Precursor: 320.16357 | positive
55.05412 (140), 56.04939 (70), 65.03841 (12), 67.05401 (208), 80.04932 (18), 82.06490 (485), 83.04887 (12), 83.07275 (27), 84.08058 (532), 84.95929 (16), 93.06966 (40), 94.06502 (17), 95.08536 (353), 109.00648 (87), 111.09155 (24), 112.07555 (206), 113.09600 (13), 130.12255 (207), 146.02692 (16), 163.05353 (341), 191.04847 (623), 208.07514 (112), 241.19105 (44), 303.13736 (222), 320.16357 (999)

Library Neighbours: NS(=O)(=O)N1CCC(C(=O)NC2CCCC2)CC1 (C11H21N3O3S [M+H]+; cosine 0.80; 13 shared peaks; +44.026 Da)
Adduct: [M+H]+
Neutral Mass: 319.1566
Candidate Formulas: C13H25N3O4S (-0.9 ppm), C11H19F2N7O2 (-1.7 ppm), C10H23F2N3O6 (+2.5 ppm); 14 CHNOPSFCl formulas within 5 ppm
Formula: C13H25N3O4S
Fragments: 303.13736 C13H23N2O4S+, 191.04847 C6H11N2O3S+, 163.05353 C5H11N2O2S+, 130.12255 C7H16NO+, 95.08536 C7H11+, 84.08058 C5H10N+, 82.06490 C5H8N+, 67.05401 C5H7+
Diagnostic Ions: 84.08058 = tetrahydropyridinium (piperidine type)
Groups: amide, alcohol, sulfonamide, piperidine
Smiles: NS(=O)(=O)N1CCC(C(=O)NC2CCC(CO)CC2)CC1
Instrument: Orbitrap ID-X, MSn scans merged into one pseudo-MS2
Collision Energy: merged NCE 15/20/40/60
